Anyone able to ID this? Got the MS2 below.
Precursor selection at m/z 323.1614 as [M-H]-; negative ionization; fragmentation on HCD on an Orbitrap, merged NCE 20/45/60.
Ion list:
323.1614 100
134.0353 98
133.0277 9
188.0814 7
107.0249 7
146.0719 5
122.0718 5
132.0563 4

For [M-H]- the neutral molecule weighs 323.1614 + 1.0073 = 324.1687.
With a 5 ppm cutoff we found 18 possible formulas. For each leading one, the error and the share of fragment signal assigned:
C12H20F4N6 +0.4 ppm, 9%
C9H21F5N6O -3.2 ppm, 12%
C17H20N6O -3.6 ppm, 95%
The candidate C17H20N6O wins on explained fragment intensity; error -3.6 ppm, RDBE 11.
How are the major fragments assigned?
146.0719 C8H8N3-, loss of C9H11N3O
134.0353 C6H4N3O-, loss of C11H15N3
132.0563 C7H6N3-, loss of C10H13N3O
122.0718 C6H8N3-, loss of C11H11N3O
Which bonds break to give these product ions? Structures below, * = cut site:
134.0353 *n1c(=O)[nH]c2cccnc21
122.0718 *N(*)c1cc(CC)ncn1
What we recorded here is 3-[1-(6-ethylpyrimidin-4-yl)piperidin-4-yl]-1H,2H,3H-imidazo[4,5-b]pyridin-2-one, with formula C17H20N6O and SMILES CCc1cc(N2CCC(n3c(=O)[nH]c4cccnc43)CC2)ncn1.
